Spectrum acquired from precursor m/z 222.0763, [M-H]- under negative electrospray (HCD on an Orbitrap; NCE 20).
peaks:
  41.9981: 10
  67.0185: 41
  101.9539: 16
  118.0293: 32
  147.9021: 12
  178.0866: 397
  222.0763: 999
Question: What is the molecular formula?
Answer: C11H13NO4
Question: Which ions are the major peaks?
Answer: 178.0866 C10H12NO2-; 118.0293 C7H4NO-; 67.0185 C4H3O-
Question: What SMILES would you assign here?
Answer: O=C(O)C1CCN(C(=O)c2ccco2)CC1
